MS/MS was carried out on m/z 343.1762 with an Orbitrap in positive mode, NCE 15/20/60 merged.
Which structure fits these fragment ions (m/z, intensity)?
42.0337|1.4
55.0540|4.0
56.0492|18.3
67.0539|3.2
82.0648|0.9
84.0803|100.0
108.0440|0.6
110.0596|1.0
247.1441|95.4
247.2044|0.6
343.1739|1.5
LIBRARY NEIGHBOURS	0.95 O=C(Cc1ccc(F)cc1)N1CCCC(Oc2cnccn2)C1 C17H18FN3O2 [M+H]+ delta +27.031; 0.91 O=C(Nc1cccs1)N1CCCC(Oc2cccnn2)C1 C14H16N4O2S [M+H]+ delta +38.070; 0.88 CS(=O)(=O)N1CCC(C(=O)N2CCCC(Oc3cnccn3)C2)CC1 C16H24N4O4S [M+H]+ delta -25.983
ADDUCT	[M+H]+
NEUTRAL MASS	342.1692
FORMULA	C18H22N4O3
FRAGMENTS	247.1441 C14H19N2O2+; 84.0803 C5H10N+; 67.0539 C5H7+; 56.0492 C3H6N+; 55.0540 C4H7+
RDBE	10
SMILES	c1(OCC)ccc(NC(=O)N2CCCC(Oc3ncccn3)C2)cc1
